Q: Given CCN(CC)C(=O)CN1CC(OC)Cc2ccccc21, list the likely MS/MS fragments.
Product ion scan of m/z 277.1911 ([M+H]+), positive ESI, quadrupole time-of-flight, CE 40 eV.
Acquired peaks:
data <- data.frame(productMz = c(91.0547, 116.0624, 117.0705, 118.0662, 130.0659, 131.0729, 132.0804, 143.0733, 144.0814, 146.0972, 161.0840, 176.1077),
  int = c(3, 2, 8, 7, 14, 7, 2, 3, 100, 19, 2, 42),
  annotation = c("C7H7+", "C9H8+", "C9H9+", "C8H8N+", "C9H8N+", "C9H9N+", "C9H10N+", "C10H9N+", "C10H10N+", "C10H12N+", "C10H11NO+", "C11H14NO+"))
CCS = 164.4
